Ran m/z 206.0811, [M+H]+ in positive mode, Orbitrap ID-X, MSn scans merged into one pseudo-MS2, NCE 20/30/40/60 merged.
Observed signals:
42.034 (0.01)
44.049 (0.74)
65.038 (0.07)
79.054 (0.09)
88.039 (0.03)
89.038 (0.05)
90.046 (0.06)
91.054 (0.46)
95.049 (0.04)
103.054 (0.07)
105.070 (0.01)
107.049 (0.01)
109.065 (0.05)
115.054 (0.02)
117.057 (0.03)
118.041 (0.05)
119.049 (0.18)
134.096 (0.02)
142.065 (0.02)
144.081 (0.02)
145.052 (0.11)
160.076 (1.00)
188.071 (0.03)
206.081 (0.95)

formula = C11H11NO3
smiles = CN1CC(C(=O)O)c2ccccc2C1=O
